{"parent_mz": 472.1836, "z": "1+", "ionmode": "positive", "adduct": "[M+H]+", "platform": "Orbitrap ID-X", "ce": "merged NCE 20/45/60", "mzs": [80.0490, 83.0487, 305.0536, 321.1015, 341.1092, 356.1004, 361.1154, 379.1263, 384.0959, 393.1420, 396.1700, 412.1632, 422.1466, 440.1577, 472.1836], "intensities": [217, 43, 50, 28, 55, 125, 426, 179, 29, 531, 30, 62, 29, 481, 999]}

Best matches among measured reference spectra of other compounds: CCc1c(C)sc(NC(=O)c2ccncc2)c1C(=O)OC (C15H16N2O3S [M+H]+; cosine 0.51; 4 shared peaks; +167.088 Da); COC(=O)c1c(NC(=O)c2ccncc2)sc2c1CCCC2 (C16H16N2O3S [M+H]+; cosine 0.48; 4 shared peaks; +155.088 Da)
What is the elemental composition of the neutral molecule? C25H24F3N3O3
What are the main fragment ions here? 440.1577 C24H21F3N3O2+, 393.1420 C20H20F3N2O3+, 379.1263 C19H18F3N2O3+, 361.1154 C19H16F3N2O2+, 80.0490 C5H6N+
Losses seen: CH4O (methanol) to 440.1577
Annotation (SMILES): COC(=O)C1=C(N)N(c2cccc(C(F)(F)F)c2)C2=C(C(=O)CC(C)(C)C2)C1c1cccnc1
